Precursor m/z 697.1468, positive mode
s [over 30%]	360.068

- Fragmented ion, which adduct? [2M+Na]+
- Candidate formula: C16H16FNO4S
- Proposed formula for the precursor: C32H32F2N2NaO8S2+
- Instrument: Bruker timsTOF Pro 2
- Collision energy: 20 eV
- CCS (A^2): 246.9
